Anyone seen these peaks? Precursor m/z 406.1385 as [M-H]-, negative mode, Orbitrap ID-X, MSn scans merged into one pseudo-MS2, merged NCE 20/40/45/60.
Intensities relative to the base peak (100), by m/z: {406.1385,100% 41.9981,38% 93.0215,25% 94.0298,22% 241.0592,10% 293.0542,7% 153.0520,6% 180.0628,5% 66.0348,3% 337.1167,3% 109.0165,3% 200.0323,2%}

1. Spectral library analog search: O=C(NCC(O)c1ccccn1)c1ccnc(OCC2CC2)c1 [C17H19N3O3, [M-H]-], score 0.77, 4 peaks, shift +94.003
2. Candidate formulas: C20H20F3N3O3 (+0.2 ppm), C12H27F2N5O4S2 (-3.6 ppm), C28H22ClN (+4.2 ppm); 74 CHNOPSFCl formulas within 5 ppm
3. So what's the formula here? C20H20F3N3O3
4. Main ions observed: 94.0298 C5H4NO-; 93.0215 C5H3NO-; 41.9981 CNO-
5. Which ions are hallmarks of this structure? 41.9981 = cyanate
6. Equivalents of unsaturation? 11
7. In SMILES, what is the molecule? CC(C)Oc1cncc(C(=O)N2CCNC(=O)C2c2ccc(C(F)(F)F)cc2)c1
